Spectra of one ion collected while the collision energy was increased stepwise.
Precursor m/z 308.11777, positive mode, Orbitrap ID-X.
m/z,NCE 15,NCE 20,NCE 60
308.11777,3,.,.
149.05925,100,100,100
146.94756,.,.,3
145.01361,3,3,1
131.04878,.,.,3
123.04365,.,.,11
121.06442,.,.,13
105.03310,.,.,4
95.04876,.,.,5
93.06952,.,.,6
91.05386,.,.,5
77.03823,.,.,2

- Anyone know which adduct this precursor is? [M+H]+
- Major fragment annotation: 149.05925 C9H9O2+, 123.04365 C7H7O2+, 121.06442 C8H9O+
- Elemental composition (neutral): C13H17N5O2S
- Structure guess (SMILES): Cn1nnnc1SCCNCc1ccc2c(c1)OCCO2
